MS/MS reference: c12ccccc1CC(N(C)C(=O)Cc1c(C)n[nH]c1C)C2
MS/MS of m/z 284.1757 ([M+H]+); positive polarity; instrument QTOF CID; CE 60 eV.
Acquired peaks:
115.0551 / 100.0
91.0549 / 57.5
109.0769 / 53.8
117.0707 / 35.1
68.0500 / 11.3
137.0720 / 4.3
69.0575 / 4.1
82.0654 / 2.8
Ion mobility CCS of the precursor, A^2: 178.9
